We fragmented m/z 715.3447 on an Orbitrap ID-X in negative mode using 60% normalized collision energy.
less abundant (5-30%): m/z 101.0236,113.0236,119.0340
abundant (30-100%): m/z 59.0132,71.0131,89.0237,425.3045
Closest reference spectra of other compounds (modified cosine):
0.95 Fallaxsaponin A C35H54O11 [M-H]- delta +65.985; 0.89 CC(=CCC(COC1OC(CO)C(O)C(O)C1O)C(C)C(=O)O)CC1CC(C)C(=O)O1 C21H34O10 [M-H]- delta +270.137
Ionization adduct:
[M+Cl]-
Best-fit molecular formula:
C36H56O12
Formula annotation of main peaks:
113.0236 C5H5O3-; 101.0236 C4H5O3-; 89.0237 C3H5O3-; 71.0131 C3H3O2-; 59.0132 C2H3O2-
What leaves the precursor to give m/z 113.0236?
C31H51ClO9
Putative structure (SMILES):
CC1(C)CCC2(C(=O)O)CCC3(CO)C(=CCC4C5(C)CC(O)C(OC6OC(CO)C(O)C(O)C6O)C(C)(C(=O)O)C5CCC43C)C2C1
What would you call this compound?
Tenuifolin
Biological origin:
Polygala tenuifolia, Polygala japonica, among others
